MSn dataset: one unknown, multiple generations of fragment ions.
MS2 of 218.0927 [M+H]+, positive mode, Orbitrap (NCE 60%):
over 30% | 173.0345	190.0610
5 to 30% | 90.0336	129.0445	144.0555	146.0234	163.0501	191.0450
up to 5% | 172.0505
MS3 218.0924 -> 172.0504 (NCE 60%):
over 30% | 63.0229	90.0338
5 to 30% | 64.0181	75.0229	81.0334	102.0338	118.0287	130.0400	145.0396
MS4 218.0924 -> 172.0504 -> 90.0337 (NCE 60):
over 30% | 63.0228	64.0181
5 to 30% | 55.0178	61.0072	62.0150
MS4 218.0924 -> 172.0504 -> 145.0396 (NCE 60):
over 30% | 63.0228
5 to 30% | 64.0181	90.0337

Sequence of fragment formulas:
C11H12N3O2+ -(C2H6O)-> C9H6N3O+ -(CHN)-> C8H5N2O+
Which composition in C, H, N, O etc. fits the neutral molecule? C11H11N3O2. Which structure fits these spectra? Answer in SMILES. C(C)Nc1ncnc2cc(C(=O)O)ccc12. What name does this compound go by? 4-(ethylamino)quinazoline-7-carboxylic acid.
